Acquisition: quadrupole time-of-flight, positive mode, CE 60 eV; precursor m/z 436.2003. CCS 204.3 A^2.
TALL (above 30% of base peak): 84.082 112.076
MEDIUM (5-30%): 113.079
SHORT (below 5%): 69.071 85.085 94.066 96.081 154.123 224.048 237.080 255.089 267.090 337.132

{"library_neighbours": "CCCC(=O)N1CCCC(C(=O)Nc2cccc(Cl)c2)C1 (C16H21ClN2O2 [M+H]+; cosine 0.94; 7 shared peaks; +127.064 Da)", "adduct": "[M+H]+", "formula": "C22H30ClN3O4", "fragments": "112.076 C6H10NO+; 94.066 C6H8N+; 84.082 C5H10N+", "diagnostic_ions": "84.082 = tetrahydropyridinium (piperidine type)", "groups": "amide; phenol; benzene ring; piperidine; aryl chloride", "name": "1-(1-butanoylpiperidine-3-carbonyl)-N-(5-chloro-2-hydroxyphenyl)piperidine-4-carboxamide", "smiles": "Clc1ccc(O)c(NC(=O)C2CCN(C(=O)C3CCCN(C(=O)CCC)C3)CC2)c1"}
